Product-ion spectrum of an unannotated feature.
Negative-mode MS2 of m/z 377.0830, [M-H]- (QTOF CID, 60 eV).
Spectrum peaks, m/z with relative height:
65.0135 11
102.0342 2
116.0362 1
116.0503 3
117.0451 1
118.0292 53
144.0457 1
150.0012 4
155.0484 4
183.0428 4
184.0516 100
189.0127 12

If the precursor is [M-H]-, then M = 377.0830 + 1.0073 = 378.0903 Da.
10 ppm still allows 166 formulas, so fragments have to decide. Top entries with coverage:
C13H17F2N4O5P -0.5 ppm, 100%
C12H13F3N6O5 +0.9 ppm, 100%
C18H14N6O2S +1.0 ppm, 100%
C13H17F3N6S2 -1.4 ppm, 100%
Spectrum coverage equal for C18H14N6O2S and C12H13F3N6O5. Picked C18H14N6O2S, +1.0 ppm, RDBE 15.
The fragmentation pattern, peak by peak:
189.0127 C9H5N2OS-, loss of C9H8N4O
118.0292 C7H4NO-, loss of C11H9N5OS
Compound: N-[3-(4-methoxyphenyl)-1,2,4-thiadiazol-5-yl]-2-(1H-1,2,3-triazol-1-yl)benzamide. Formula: C18H14N6O2S. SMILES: COc1ccc(-c2nsc(NC(=O)c3ccccc3-n3ccnn3)n2)cc1.
